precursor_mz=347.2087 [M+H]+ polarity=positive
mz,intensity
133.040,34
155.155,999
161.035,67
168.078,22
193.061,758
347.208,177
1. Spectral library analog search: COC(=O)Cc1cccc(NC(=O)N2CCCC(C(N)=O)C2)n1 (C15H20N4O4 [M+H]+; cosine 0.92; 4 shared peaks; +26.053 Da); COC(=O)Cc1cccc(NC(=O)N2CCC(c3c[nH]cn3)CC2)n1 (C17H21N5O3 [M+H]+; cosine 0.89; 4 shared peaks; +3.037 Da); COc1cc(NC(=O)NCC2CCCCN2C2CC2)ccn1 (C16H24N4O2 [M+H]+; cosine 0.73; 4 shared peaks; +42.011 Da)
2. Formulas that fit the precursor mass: C17H31ClN2O3 (-2.6 ppm), C18H26N4O3 (+2.7 ppm), C18H34O2S2 (+4.0 ppm); 27 CHNOPSFCl formulas within 10 ppm
3. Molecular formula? C18H26N4O3
4. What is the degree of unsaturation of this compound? 8
5. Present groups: ester, methoxy, tertiary amine, urea, pyridine, pyrrolidine
6. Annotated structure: CCN1CCC2CCC(C1)N2C(=O)Nc1cccc(CC(=O)OC)n1
7. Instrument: Bruker timsTOF Pro 2
8. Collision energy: 20 eV
